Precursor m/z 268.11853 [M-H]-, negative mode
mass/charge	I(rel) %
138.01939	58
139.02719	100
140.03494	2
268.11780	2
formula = C13H19NO5
class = Pyridines and derivatives / Hydropyridines
name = 2-(1-hydroxy-1-methoxy-3-methylbutyl)-6-methyl-5H-[1,3]dioxolo[4,5-c]pyridin-4-one
smiles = COC(O)(CC(C)C)C1Oc2cc(C)[nH]c(=O)c2O1
instrument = Orbitrap ID-X
collision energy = NCE 20%
